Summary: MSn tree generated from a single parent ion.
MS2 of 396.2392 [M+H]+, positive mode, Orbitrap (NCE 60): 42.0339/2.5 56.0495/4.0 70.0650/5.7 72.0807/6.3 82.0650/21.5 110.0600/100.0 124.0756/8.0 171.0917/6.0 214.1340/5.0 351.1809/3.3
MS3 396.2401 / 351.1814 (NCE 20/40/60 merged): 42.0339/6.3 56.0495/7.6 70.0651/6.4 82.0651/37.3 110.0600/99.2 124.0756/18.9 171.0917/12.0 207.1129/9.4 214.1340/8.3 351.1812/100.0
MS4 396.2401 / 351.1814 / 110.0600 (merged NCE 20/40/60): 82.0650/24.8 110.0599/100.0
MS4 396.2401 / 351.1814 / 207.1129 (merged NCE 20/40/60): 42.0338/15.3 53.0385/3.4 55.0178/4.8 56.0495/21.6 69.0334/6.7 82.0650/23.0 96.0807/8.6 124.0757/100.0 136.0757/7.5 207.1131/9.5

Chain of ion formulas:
C22H30N5O2+, minus C2H7N gives C20H23N4O2+, minus C14H15N3O gives C6H8NO+
C22H30N5O2+, minus C2H7N gives C20H23N4O2+, minus C9H8N2 gives C11H15N2O2+
Formula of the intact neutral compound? C22H29N5O2. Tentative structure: CN(C)CCN1CC(C(=O)N2CCN(c3ccnc4ccccc34)CC2)CC1=O.
